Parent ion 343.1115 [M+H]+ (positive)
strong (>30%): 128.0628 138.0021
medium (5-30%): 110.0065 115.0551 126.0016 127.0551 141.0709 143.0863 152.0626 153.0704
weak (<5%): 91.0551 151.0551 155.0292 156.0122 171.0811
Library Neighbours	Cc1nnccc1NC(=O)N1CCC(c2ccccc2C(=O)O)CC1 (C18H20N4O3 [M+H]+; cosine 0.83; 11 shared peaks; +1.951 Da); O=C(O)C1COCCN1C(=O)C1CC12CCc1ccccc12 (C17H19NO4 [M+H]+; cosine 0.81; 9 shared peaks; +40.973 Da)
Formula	C18H18N2O3S
Precursor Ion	C18H19N2O3S+
Fragments	153.0704 C12H9+; 138.0021 C6H4NOS+; 128.0628 C10H8+
Groups	carboxylic acid; amide; benzene ring; thiazole
Smiles	O=C(O)c1csc(CCNC(=O)C2CC23CCc2ccccc23)n1
Instrument	Bruker timsTOF Pro 2
Collision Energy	60 eV
Ccs	182.9
